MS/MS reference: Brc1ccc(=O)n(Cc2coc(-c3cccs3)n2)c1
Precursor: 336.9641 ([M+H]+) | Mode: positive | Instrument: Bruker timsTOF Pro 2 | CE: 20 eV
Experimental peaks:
TALL [over 30%]: 164.017 [C8H6NOS+]
MEDIUM [5 to 30%]: 336.965 [C13H10BrN2O2S+]	136.022 [C7H6NS+]	109.012
CCS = 161.9
